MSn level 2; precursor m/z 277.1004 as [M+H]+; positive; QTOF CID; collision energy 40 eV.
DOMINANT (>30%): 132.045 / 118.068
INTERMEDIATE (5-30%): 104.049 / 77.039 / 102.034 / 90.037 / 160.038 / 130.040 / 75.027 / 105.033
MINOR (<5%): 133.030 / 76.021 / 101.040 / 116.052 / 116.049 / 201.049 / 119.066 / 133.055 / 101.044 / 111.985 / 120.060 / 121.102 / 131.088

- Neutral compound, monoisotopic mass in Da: 276.0932
- Looking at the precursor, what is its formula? C14H17N2O2S+
- Assign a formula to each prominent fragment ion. 132.045 C8H6NO+; 118.068 C5H12NS+; 104.049 C7H6N+; 102.034 C7H4N+; 77.039 C6H5+
- The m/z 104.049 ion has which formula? C7H6N+
- Anyone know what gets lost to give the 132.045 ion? C6H11NOS
- Peaks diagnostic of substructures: 77.039 = phenyl
- Proposed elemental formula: C14H16N2O2S
- Double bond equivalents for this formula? 8
- What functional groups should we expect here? amide, thioether, benzene ring
- Structure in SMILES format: C1CSCCCN1C(=O)Cc1noc2ccccc12
- What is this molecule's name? 2-(1,2-benzoxazol-3-yl)-1-(1,4-thiazepan-4-yl)ethan-1-one
